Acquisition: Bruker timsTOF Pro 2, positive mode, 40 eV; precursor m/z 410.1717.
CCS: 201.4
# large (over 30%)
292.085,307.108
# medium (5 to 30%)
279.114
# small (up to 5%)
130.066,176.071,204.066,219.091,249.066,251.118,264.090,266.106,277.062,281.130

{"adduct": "[M+H]+", "neutral_mass": "409.1638", "fragments": "307.108 C18H15N2O3+; 279.114 C17H15N2O2+; 251.118 C16H15N2O+", "formula": "C22H23N3O5", "groups": "carboxylic acid; amide; methoxy; benzene ring; pyrazole", "smiles": "COc1ccc(-c2nn(-c3ccccc3)cc2C(=O)N(C)CCC(=O)O)c(OC)c1"}
